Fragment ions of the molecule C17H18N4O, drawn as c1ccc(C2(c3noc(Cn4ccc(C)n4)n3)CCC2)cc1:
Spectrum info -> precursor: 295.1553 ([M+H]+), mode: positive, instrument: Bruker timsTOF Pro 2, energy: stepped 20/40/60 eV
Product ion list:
```
77.0398|103 <C6H5+>
91.0552|576 <C7H7+>
95.0615|180 <C5H7N2+>
103.0552|599 <C8H7+>
115.0552|80 <C9H7+>
116.0628|133 <C9H8+>
123.0559|27 <C6H7N2O+>
128.0610|63
129.0709|124 <C10H9+>
131.0865|1000 <C10H11+>
145.0770|54 <C9H9N2+>
156.0816|150
165.0780|55 <C7H9N4O+>
173.1083|26 <C11H13N2+>
295.1564|96 <C17H19N4O+>
```
